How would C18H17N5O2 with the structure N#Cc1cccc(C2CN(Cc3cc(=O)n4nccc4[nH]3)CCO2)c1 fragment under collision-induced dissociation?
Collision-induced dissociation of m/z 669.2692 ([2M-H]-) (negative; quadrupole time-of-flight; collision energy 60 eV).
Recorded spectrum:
>30% | 334.1303
5-30% | 144.0458,147.0438,189.0782,203.0933
<5% | 304.1198
